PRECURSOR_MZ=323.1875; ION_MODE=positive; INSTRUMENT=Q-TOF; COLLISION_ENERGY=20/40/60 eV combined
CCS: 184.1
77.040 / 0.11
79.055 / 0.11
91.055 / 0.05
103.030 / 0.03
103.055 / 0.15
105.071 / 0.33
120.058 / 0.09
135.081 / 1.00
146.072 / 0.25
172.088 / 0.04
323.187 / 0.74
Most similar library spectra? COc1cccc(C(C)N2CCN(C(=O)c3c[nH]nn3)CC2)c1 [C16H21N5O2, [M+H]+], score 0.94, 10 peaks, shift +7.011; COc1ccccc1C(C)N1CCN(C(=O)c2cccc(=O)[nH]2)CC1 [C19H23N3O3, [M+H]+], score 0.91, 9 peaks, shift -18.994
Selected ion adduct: [M+H]+
Which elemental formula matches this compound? C19H22N4O
What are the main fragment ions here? 146.072 C8H8N3+, 135.081 C9H11O+, 105.071 C8H9+, 103.055 C8H7+, 79.055 C6H7+
Key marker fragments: 91.055 = benzyl/tropylium; 77.040 = phenyl
Structure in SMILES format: COc1ccc(CCN2CCN(c3cc(C#N)ccn3)CC2)cc1
